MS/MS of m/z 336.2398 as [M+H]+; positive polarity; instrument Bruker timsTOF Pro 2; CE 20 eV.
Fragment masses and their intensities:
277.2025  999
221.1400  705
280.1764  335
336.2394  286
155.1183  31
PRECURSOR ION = C17H30N5O2+
FRAGMENTS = 280.1764 C13H22N5O2+; 277.2025 C15H25N4O+; 221.1400 C11H17N4O+; 155.1183 C8H15N2O+
NEUTRAL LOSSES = C4H8 (butene) to 280.1764
FORMULA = C17H29N5O2
GROUPS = amide; tertiary amine; piperidine; pyrazole
SMILES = Cc1cc(NC(=O)CN2CCCCC2CC(N)=O)n(C(C)(C)C)n1
NAME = N-(1-tert-butyl-3-methyl-1H-pyrazol-5-yl)-2-[2-(carbamoylmethyl)piperidin-1-yl]acetamide
